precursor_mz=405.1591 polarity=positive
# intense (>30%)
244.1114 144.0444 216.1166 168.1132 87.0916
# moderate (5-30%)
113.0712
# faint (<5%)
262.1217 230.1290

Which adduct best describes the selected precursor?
[M+H]+
Molecular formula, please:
C19H24N4O4S
Determine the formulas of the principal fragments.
244.1114 C10H18N3O2S+; 216.1166 C9H18N3OS+; 144.0444 C9H6NO+
SMILES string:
CSCCC(NC(=O)N1CCN(C(=O)c2c[nH]c3ccccc23)CC1)C(=O)O
MS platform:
Orbitrap ID-X
CE:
20% (normalized)
